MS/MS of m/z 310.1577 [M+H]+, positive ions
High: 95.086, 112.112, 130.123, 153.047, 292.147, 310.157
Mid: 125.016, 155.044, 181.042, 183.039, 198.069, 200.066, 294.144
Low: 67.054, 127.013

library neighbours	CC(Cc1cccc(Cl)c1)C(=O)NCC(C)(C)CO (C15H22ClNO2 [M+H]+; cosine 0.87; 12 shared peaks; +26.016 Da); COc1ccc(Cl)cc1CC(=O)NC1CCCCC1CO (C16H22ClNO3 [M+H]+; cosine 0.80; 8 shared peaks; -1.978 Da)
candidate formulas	C12H21F2N3O4 (+1.3 ppm), C17H24ClNO2 (+2.8 ppm), C10H18F3N7O (-6.7 ppm); 27 CHNOPSFCl formulas within 10 ppm
formula	C17H24ClNO2
fragments	292.147 C17H23ClNO+; 153.047 C9H10Cl+; 130.123 C7H16NO+
smiles	c1ccc(Cl)cc1CC(C)C(=O)NCC1(CCO)CCC1
instrument	Bruker timsTOF Pro 2
collision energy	20 eV
ccs	169.2
